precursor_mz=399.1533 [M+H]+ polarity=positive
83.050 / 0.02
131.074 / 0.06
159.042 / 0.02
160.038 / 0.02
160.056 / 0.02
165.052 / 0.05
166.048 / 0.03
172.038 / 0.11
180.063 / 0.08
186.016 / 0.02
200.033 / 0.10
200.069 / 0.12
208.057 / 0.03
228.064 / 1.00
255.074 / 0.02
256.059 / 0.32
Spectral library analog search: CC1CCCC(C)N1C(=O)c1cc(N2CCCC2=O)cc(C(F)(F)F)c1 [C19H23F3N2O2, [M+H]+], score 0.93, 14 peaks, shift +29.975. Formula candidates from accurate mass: C11H23ClF4N6O3 (+1.0 ppm), C15H27ClN2O8 (+1.1 ppm), C19H21F3N2O4 (+1.7 ppm), C13H20FN10O2P (-8.1 ppm), C18H29Cl2FO4 (+8.4 ppm); 142 CHNOPSFCl formulas within 10 ppm. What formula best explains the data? C19H21F3N2O4. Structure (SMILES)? O=C1CCCN1c1cc(C(=O)N2CCOCC23CCOC3)cc(C(F)(F)F)c1. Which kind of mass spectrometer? Bruker timsTOF Pro 2. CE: 60 eV. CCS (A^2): 190.3.
